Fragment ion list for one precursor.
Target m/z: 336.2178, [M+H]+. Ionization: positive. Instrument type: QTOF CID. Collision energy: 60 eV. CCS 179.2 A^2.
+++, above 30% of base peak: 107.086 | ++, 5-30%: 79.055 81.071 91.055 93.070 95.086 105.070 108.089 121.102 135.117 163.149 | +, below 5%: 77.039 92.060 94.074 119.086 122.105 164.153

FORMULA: C19H29NO4
SMILES: CC12CC3CC(C)(C1)CC(C(=O)N1CCC(O)(C(=O)O)CC1)(C3)C2
